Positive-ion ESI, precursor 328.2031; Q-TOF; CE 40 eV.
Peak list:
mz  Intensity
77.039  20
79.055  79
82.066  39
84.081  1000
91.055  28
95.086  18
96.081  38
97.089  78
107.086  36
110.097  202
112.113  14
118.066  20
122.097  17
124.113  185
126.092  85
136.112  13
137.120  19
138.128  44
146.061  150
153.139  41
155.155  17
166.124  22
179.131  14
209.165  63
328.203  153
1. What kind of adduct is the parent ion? [M+H]+
2. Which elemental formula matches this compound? C19H25N3O2
3. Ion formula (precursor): C19H26N3O2+
4. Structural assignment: c1ccc(OC(C)C(=O)N2CCCC2C2CCCN2C)cc1C#N
5. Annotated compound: 3-[(1-{1'-methyl-[2,2'-bipyrrolidin]-1-yl}-1-oxopropan-2-yl)oxy]benzonitrile
